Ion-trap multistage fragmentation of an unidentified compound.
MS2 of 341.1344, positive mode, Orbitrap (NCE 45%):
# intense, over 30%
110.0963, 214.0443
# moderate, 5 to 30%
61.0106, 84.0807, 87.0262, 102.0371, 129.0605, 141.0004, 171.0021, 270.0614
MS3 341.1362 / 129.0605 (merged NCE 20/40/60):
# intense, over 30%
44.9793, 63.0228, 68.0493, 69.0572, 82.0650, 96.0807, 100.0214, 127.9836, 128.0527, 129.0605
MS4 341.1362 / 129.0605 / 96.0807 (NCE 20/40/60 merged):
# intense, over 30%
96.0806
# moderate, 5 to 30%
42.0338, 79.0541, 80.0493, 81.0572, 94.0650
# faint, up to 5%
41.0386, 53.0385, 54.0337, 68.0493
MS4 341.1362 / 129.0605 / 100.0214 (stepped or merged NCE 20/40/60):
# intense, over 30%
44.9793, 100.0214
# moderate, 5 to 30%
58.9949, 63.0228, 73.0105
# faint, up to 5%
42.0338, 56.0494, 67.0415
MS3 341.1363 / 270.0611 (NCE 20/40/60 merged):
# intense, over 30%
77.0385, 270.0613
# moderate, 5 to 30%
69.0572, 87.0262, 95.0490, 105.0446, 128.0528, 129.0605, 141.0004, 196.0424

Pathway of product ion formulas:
C16H25N2O2S2+, minus C10H14NO2S gives C6H11NS+, minus HS gives C6H10N+
C16H25N2O2S2+, minus C10H14NO2S gives C6H11NS+, minus C2H5 gives C4H6NS+
C16H25N2O2S2+, minus C4H9N gives C12H16NO2S2+
{"adduct": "[M+H]+", "formula": "C16H24N2O2S2", "smiles": "O=S(=O)(c1ccccc1)N1CCCSCC1CN1CCCC1", "name": "4-(Phenylsulfonyl)-3-(pyrrolidin-1-ylmethyl)-1,4-thiazepane"}
